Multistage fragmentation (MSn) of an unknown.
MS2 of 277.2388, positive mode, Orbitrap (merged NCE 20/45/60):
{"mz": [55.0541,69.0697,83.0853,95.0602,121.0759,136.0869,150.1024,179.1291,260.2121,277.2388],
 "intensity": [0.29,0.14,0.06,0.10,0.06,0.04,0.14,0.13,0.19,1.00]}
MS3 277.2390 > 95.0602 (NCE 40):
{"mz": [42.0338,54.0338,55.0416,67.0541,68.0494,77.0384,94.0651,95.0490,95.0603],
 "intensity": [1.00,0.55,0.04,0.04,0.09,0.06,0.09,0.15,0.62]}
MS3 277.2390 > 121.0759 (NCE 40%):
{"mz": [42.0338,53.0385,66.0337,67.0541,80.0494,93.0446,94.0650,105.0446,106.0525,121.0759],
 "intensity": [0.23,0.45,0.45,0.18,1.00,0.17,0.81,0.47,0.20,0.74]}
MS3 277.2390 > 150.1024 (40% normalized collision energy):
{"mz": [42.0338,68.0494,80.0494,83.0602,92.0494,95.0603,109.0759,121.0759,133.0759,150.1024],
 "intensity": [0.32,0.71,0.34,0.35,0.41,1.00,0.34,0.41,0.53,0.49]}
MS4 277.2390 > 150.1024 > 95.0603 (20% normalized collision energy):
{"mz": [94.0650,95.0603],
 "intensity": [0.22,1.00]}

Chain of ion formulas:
C16H29N4+ -(C11H22N2)-> C5H7N2+
C16H29N4+ -(C9H20N2)-> C7H9N2+
C16H29N4+ -(C8H17N)-> C8H12N3+ -(C3H5N)-> C5H7N2+
adduct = [M+H]+
formula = C16H28N4
smiles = Cn1cc(C2CN(CCC(C)(C)C3CC3)CC2N)cn1
